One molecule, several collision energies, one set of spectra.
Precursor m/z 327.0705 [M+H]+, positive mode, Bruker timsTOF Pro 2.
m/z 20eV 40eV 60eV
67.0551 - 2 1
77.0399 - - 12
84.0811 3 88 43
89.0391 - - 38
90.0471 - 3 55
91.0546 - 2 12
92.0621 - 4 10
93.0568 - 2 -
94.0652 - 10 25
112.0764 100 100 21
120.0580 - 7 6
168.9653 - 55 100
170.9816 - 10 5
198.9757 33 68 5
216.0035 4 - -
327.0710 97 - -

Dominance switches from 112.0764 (C6H10NO+) to 168.9653 (C7H6Br+) across the collision energy range.
Formula: C14H19BrN2O2. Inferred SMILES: COc1ccc(Br)cc1CNC(=O)C1CCNCC1.
